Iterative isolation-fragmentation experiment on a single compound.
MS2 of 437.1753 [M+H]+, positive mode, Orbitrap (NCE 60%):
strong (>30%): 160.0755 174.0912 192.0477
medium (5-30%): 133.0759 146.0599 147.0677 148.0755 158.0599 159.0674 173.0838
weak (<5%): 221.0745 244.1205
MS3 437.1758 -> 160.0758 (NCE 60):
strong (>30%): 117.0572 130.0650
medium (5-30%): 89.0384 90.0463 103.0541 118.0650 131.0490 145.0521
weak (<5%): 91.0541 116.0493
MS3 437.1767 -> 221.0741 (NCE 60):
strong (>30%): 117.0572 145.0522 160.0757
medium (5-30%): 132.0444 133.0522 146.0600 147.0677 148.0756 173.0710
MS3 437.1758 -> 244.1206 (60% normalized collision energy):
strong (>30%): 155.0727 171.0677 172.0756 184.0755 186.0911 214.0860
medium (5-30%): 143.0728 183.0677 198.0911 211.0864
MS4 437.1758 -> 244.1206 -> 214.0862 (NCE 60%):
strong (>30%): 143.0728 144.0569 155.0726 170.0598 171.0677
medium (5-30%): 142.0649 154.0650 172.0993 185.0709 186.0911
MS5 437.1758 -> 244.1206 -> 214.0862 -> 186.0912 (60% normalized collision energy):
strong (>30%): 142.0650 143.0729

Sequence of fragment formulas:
C22H25N6O2S+ -(C12H15N5OS)-> C10H10NO+
C22H25N6O2S+ -(C8H9N4S)-> C14H16N2O2+ -(CH4N)-> C13H12NO2+ -(CO)-> C12H12NO+
Formula: C22H24N6O2S
Class: Tetrazoles
Smiles: COc1ccc2c(CCNC(=O)C(C)Sc3nnnn3-c3cccc(C)c3)c[nH]c2c1
